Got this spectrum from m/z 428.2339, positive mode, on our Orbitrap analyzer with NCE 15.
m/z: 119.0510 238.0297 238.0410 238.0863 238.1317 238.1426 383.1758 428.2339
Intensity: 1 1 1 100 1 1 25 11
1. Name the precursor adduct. [M+H]+
2. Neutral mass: 427.2260
3. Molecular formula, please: C27H29N3O2
4. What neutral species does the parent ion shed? C2H7N (dimethylamine or ethylamine) to 383.1758
5. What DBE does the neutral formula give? 15
6. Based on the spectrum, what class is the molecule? Benzene and substituted derivatives / Anilides
7. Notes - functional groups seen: amide; tertiary amine; benzene ring
8. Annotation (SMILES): Cc1ccccc1C(=O)Nc1ccc(C(=O)N2CCCC(N(C)C)c3ccccc32)cc1
9. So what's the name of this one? Mozavaptan
